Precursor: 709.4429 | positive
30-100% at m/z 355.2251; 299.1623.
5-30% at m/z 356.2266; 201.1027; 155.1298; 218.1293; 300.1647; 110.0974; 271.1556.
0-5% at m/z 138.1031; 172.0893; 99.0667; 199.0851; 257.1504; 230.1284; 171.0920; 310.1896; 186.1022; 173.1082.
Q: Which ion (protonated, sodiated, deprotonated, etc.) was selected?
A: [2M+H]+
Q: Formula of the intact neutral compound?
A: C19H26N6O
Q: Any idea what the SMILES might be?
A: CC(C)(C)n1cc(CNC2CC(=O)N(C3CC3)C2c2cccnc2)nn1
Q: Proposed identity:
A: (4R,5S)-4-{[(1-tert-butyl-1H-1,2,3-triazol-4-yl)methyl]amino}-1-cyclopropyl-5-(pyridin-3-yl)pyrrolidin-2-one
Q: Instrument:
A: Bruker timsTOF Pro 2
Q: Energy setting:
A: 40 eV
Q: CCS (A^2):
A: 269.1
